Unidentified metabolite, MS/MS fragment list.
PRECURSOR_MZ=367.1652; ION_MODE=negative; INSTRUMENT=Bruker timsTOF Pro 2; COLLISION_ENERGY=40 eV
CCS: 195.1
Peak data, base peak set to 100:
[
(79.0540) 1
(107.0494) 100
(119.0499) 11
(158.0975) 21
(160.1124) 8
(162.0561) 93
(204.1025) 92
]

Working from [M-H]-: M = 367.1652 + 1.0073 = 368.1725 Da.
Entry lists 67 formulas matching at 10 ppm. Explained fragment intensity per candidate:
C15H25N6O3P -0.3 ppm, 100%
C16H25ClN6O2 -0.7 ppm, 100%
C14H21FN8O3 +1.1 ppm, 100%
C21H24N2O4 -3.1 ppm, 100%
C17H20N8O2 +4.2 ppm, 100%
On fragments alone C21H24N2O4 and C17H20N8O2 are a draw. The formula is C21H24N2O4 (-3.1 ppm, RDBE 11).
Diagnostic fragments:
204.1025 C12H14NO2-, loss of C9H9NO2
162.0561 C9H8NO2-, loss of C12H15NO2
160.1124 C11H14N-, loss of C10H9NO4
158.0975 C11H12N-, loss of C10H11NO4
119.0499 C8H7O-, loss of C13H16N2O3
107.0494 C7H7O-, loss of C14H16N2O3
Fragments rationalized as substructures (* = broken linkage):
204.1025 *N1CCC(c2ccccc2C(=O)O)CC1
162.0561 *C(=O)NCCc1cccc(O)c1
160.1124 *c1ccccc1C1CCN(*)CC1
158.0975 *c1ccccc1C1CCN(*)CC1
Everything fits O=C(O)c1ccccc1C1CCN(C(=O)NCCc2cccc(O)c2)CC1, a C21H24N2O4 molecule.
